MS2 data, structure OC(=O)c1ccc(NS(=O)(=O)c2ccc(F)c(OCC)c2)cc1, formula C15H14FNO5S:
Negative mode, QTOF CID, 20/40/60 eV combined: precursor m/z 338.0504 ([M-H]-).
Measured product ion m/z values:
91.019 2 C6H3O-
110.018 8 C6H3FO-
111.025 3 C6H4FO-
126.013 9
161.041 12
174.049 3
174.987 3 C6H4FO3S-
200.052 6
201.060 28
245.049 6
265.022 53 C12H8FNO3S-
309.012 10 C13H8FNO5S-
338.051 100 C15H13FNO5S-
Ion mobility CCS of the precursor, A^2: 176.9
